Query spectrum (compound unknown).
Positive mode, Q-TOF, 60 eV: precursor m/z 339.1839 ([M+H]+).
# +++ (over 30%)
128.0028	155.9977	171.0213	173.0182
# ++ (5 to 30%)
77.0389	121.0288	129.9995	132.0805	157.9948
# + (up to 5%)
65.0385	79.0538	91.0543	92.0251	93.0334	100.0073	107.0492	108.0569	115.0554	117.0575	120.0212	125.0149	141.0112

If [M+H]+ is correct, the neutral compound is 339.1839 - 1.0073 = 338.1766 Da.
Mass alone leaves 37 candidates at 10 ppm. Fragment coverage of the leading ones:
C13H24F2N4O4 +0.2 ppm, 65%
C18H27ClN2O2 +1.5 ppm, 76%
C9H23FN10OS +1.5 ppm, 75%
C17H27N2O3P +2.1 ppm, 76%
C16H23FN4O3 +3.6 ppm, 65%
Equally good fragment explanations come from C18H27ClN2O2 and C17H27N2O3P. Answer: C18H27ClN2O2, with +1.5 ppm error and RDBE 6.
Product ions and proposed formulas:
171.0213 C8H8ClO2+, loss of C10H20N2
155.9977 C7H5ClO2+, loss of C11H23N2
141.0112 C7H6ClO+, loss of C11H22N2O
128.0028 C6H5ClO+, loss of C12H23N2O
121.0288 C7H5O2+, loss of C11H23ClN2
77.0389 C6H5+, loss of C12H23ClN2O2; phenyl
We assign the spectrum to 2-[(3-chloro-5-methoxy-4-propoxyphenyl)methyl]-octahydrocyclopenta[c]pyrrol-4-amine, formula C18H27ClN2O2, SMILES CCCOc1c(Cl)cc(CN2CC3CCC(N)C3C2)cc1OC.
